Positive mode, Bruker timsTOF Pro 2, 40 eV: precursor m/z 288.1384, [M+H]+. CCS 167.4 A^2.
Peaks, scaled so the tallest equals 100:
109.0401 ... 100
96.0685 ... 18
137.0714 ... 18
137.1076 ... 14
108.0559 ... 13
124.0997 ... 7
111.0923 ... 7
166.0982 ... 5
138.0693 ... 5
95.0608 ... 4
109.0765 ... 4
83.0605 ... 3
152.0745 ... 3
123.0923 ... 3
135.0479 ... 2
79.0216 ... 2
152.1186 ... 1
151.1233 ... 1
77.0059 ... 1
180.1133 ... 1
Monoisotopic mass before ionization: 287.1304. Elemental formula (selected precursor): C12H22N3O3S+. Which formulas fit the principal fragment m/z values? 137.0714 C7H9N2O+; 111.0923 C6H11N2+; 109.0401 C5H5N2O+; 108.0559 C5H6N3+; 96.0685 C5H8N2+. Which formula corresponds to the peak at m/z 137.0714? C7H9N2O+. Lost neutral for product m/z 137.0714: C5H13NO2S. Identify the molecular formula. C12H21N3O3S. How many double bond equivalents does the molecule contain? 4. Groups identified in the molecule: amide; pyrazole. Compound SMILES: CCn1nc(C)cc1C(=O)NC(C)CS(=O)(=O)CC. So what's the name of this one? N-[1-(ethanesulfonyl)propan-2-yl]-1-ethyl-3-methyl-1H-pyrazole-5-carboxamide.
